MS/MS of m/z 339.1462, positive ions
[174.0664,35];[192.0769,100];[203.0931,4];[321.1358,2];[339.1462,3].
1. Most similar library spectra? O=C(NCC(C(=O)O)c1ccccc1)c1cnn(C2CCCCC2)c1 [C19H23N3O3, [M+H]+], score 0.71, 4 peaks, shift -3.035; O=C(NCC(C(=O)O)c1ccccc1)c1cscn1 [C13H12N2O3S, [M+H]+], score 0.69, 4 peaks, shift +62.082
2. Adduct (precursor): [M+H]+
3. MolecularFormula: C18H18N4O3
4. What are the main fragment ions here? 203.0931 C10H11N4O+; 174.0664 C9H8N3O+
5. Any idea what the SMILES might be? c1(C)cc(C)n2ncc(C(=O)NCC(C(=O)O)c3ccccc3)c2n1
6. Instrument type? Orbitrap ID-X
7. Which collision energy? 20% (normalized)
